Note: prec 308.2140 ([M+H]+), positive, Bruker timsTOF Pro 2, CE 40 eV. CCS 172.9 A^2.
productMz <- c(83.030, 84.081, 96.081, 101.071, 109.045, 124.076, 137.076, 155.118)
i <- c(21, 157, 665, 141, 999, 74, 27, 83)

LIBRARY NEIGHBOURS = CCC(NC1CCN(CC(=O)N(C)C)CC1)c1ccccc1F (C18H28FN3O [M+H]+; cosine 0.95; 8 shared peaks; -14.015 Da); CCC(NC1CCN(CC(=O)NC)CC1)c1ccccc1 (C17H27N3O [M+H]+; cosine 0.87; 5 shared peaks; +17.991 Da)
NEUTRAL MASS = 307.2060
CANDIDATE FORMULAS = C17H26FN3O (+2.4 ppm), C15H31FNO2P (-3.0 ppm), C16H31ClFNO (-3.6 ppm), C9H25N9O3 (-4.3 ppm), C20H25N3 (+6.1 ppm); 11 CHNOPSFCl formulas within 10 ppm
FORMULA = C17H26FN3O
RDBE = 6
SMILES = CCC(NC1CCN(CC(=O)NC)CC1)c1cccc(F)c1
